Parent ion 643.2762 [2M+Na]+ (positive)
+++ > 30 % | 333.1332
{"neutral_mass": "310.1430", "formula": "C17H18N4O2", "fragments": "333.1332 C17H18N4NaO2+", "instrument": "Bruker timsTOF Pro 2", "collision_energy": "20 eV", "ccs": "246.9"}
